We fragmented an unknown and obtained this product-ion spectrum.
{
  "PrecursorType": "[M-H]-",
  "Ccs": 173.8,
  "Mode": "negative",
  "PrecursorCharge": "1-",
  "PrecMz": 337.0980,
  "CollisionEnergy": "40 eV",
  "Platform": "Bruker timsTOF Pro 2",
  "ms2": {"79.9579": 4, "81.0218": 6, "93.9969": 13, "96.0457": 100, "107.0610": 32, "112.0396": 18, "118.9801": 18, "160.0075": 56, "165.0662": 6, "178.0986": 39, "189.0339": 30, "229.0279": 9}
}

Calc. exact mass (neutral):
338.1049
Precursor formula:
C14H17N4O4S-
What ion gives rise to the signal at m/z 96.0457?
C5H6NO-
Which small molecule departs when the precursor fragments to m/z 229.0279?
C6H8N2
Molecular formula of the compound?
C14H18N4O4S
Functional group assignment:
amide, sulfonamide, pyridine
Tentative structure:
Cc1ccc(NC(=O)CN(C)S(=O)(=O)c2c(C)noc2C)nc1
